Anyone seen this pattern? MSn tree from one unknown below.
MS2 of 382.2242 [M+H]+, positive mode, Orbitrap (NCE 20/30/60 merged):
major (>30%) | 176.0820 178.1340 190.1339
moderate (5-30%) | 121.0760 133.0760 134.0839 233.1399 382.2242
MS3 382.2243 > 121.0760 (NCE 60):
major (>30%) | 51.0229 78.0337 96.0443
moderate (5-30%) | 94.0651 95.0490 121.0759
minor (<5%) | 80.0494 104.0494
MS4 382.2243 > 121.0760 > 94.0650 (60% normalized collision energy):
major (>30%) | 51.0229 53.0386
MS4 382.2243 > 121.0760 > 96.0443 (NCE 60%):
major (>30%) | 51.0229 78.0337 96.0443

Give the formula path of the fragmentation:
C21H28N5O2+ -(C14H19N3O2)-> C7H9N2+ -(CHN)-> C6H8N+
1. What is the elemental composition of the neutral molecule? C21H27N5O2
2. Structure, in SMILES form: CN1CCN(c2ccc(CNC(=O)NC3c4ccccc4CC3O)cn2)CC1
